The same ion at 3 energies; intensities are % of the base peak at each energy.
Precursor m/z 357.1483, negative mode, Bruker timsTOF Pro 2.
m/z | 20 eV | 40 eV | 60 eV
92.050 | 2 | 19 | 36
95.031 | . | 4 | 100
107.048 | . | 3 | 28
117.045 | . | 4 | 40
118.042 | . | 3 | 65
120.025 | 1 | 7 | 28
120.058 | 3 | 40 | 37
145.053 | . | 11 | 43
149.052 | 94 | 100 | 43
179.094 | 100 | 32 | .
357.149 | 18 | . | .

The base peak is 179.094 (C8H11N4O-) when the collision energy is low and 95.031 (C6H4F-) when it is high.
{"adduct": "[M-H]-", "fragments": "179.094 C8H11N4O-, 149.052 C8H6FN2-, 95.031 C6H4F-, 92.050 C6H6N-", "formula": "C17H19FN6O2", "smiles": "COC1CN(Cc2nc(Cc3cccc(F)c3)no2)CC1c1c[nH]nn1"}
